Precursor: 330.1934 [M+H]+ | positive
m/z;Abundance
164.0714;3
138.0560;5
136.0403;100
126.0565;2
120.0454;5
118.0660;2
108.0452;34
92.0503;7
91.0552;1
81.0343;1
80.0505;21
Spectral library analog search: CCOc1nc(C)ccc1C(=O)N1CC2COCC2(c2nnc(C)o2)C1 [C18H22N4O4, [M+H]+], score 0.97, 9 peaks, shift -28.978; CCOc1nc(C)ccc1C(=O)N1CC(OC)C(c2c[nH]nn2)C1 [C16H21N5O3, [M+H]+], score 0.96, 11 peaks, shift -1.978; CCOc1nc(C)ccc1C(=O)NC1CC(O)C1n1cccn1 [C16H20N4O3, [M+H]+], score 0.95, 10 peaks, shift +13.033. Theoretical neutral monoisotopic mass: 329.1852. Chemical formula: C17H23N5O2. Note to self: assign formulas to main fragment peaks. 138.0560 C7H8NO2+, 136.0403 C7H6NO2+, 108.0452 C6H6NO+, 92.0503 C6H6N+, 80.0505 C5H6N+. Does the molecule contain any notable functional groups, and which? amide; pyridine; piperidine. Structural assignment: n1cnn(CC2CCCN(C(=O)c3ccc(C)nc3OCC)C2)c1. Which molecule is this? 2-ethoxy-6-methyl-3-{3-[(1H-1,2,4-triazol-1-yl)methyl]piperidine-1-carbonyl}pyridine. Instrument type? Bruker timsTOF Pro 2. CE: 60 eV. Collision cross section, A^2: 178.5.
